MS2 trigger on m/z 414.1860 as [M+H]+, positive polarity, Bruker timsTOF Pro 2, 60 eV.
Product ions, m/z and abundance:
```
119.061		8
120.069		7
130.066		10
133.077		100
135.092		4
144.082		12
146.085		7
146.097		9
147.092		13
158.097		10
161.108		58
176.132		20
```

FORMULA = C22H27N3O3S
SMILES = CC(=O)N1CCCc2cc(S(=O)(=O)N3c4ccccc4N(C)CCC3C)ccc21
